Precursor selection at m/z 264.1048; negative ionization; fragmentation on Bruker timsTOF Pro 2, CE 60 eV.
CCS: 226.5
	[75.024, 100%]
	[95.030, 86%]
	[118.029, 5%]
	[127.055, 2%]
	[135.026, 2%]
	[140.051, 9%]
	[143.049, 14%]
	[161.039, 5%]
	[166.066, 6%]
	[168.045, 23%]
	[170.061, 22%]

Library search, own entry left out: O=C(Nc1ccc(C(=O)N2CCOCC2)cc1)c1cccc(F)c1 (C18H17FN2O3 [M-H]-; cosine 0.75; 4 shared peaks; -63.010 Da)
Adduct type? [M-H]-
Composition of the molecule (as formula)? C14H16FNO3
Ring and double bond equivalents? 7
Identify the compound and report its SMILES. CCN(CC(=O)O)C(=O)C1(c2ccccc2F)CC1
